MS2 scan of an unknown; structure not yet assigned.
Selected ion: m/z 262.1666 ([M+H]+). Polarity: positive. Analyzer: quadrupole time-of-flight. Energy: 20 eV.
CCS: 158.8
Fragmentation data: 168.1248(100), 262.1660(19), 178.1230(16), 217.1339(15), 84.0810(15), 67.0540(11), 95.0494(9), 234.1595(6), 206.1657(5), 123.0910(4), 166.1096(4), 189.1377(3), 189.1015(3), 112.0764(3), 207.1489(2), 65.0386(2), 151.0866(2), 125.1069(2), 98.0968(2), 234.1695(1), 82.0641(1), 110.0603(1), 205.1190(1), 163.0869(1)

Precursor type [M+H]+; M(neutral) = 262.1666 - 1.0073 = 261.1593 Da.
Against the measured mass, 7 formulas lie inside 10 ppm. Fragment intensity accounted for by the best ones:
C13H19N5O +1.4 ppm, 100%
C10H20FN5O2 -3.0 ppm, 98%
C11H24N3O2P -4.9 ppm, 88%
C12H24ClN3O -5.6 ppm, 78%
Tied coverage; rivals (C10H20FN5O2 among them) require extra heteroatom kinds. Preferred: C13H19N5O, +1.4 ppm, RDBE 7.
Peak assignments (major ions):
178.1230 C11H16NO+, loss of C2H4N4
168.1248 C7H14N5+, loss of C6H6O
95.0494 C6H7O+, loss of C7H13N5
84.0810 C5H10N+, loss of C8H10N4O; tetrahydropyridinium (piperidine type)
67.0540 C5H7+, loss of C8H13N5O
Each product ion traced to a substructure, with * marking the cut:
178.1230 *C1CCCCN1C(=O)C1CC12CC2
168.1248 *N1CCCCC1Cc1nn[nH]n1
95.0494 *C(=O)C1CC12CC2
84.0810 *C1CCCCN1*
Structure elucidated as C1CC12CC2C(=O)N1CCCCC1Cc1nn[nH]n1; its formula is C13H19N5O.
